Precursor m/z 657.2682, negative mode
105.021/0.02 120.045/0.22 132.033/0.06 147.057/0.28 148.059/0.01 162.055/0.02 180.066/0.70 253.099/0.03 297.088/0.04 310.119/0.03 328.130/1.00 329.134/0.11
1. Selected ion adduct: [2M-H]-
2. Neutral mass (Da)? 329.1376
3. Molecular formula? C17H19N3O4
4. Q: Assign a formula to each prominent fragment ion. 328.130 C17H18N3O4-; 180.066 C9H10NO3-; 147.057 C8H7N2O-
5. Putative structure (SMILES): Cn1cc(-c2ccoc2C(=O)NC2CC3CC(C(=O)O)CC32)cn1
6. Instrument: Bruker timsTOF Pro 2
7. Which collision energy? 60 eV
8. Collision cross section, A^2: 247.2
